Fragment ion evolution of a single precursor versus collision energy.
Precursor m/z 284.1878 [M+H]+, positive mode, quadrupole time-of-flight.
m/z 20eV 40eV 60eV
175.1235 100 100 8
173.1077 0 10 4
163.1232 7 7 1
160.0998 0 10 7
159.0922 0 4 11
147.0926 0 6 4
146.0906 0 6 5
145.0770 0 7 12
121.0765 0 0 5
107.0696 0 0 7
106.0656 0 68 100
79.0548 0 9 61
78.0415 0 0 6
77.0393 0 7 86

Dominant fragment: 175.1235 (C11H15N2+) at low energy, 106.0656 (C7H8N+) at high energy.
formula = C16H21N5
smiles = Cc1ccnc(NCc2ccc(C)nc2N2CCCC2)n1
